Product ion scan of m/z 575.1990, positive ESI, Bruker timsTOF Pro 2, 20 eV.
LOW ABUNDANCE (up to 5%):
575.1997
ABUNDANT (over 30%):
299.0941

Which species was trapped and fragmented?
[2M+Na]+
Which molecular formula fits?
C13H16N4OS
Which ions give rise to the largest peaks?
299.0941 C13H16N4NaOS+
